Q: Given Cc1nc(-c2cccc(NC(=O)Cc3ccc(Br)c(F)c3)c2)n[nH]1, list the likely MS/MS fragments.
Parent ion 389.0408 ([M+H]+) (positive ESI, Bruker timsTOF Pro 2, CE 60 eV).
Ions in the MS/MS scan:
strong (>30%): 175.0986 186.9559 [C7H5BrF+]
medium (5-30%): 92.0499 [C6H6N+] 107.0296 [C7H4F+] 107.0608 108.0371 [C7H5F+] 119.0612 134.0716 147.0800 174.0903
weak (<5%): 93.0575 105.0457 106.0658 117.0452 118.0531 133.0638 158.0717 [C9H8N3+] 173.0827 [C9H9N4+] 201.0782 [C10H9N4O+]
Ion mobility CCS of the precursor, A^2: 192.9
